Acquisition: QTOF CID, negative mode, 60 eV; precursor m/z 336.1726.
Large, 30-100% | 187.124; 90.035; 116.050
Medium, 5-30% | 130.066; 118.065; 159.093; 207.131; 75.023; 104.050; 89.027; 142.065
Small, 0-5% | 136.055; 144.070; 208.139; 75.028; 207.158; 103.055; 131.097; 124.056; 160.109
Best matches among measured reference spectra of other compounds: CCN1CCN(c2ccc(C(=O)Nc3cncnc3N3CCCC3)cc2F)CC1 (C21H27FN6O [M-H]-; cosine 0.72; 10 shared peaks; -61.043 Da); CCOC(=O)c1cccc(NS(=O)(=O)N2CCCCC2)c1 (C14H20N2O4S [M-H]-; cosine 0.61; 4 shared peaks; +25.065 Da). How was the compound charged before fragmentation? [M-H]-. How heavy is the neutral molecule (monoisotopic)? 337.1802. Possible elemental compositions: C17H24FN3O3 (-0.9 ppm), C17H27ClF3N (+4.3 ppm), C10H27N9S2 (-9.5 ppm); 30 CHNOPSFCl formulas within 10 ppm. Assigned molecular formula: C17H24FN3O3. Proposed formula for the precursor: C17H23FN3O3-. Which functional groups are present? carboxylic acid, amide, tertiary amine, aniline nitrogen, benzene ring, piperazine, aryl fluoride. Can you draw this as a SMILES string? CCN1CCN(c2ccc(C(=O)N(C)CCC(=O)O)cc2F)CC1.
